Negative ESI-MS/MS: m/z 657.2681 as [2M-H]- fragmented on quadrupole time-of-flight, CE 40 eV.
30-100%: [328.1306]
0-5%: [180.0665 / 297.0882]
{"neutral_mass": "329.1376", "formula": "C17H19N3O4", "fragments": "328.1306 C17H18N3O4-; 180.0665 C9H10NO3-", "smiles": "Cn1cc(-c2ccoc2C(=O)NC2CC3CC(C(=O)O)CC32)cn1"}
